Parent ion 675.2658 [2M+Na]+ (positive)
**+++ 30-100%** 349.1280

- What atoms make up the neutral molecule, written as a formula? C17H18N4O3
- Elemental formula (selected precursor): C34H36N8NaO6+
- MS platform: Bruker timsTOF Pro 2
- Which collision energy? stepped 20/40/60 eV
- Collision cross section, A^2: 255.0
